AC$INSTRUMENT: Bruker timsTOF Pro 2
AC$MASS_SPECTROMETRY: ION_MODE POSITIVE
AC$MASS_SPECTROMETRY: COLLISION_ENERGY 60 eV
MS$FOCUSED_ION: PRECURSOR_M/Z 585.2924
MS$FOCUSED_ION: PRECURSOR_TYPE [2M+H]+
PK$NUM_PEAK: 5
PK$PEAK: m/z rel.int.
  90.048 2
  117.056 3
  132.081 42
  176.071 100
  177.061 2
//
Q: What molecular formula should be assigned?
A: C15H20N2O4
Q: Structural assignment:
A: O=C1OCCN1c1ccc(CNC2COCCOC2)cc1
